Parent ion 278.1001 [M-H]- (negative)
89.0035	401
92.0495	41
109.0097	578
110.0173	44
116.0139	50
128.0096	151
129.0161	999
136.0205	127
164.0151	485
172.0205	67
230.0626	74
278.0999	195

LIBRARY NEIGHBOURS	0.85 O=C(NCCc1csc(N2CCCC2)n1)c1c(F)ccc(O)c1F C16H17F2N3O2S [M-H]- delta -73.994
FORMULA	C15H15F2NO2
FRAGMENTS	230.0626 C13H9FNO2-, 172.0205 C10H3FNO-, 164.0151 C8H3FNO2-, 136.0205 C7H3FNO-, 129.0161 C6H3F2O-, 128.0096 C6H2F2O-, 109.0097 C6H2FO-, 89.0035 C6HO-
SMILES	C1CC2CC1C1C(NC(=O)c3c(F)ccc(O)c3F)C21
INSTRUMENT	Bruker timsTOF Pro 2
COLLISION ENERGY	40 eV
CCS	170.2
